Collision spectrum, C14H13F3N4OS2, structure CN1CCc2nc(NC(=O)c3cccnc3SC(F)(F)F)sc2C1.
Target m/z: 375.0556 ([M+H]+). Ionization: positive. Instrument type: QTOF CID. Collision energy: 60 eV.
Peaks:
strong (>30%): 96.025 124.020
medium (5-30%): 76.018 [C5H2N+] 175.015 205.989 [C7H3F3NOS+]
weak (<5%): 155.007
CCS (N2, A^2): 186.6
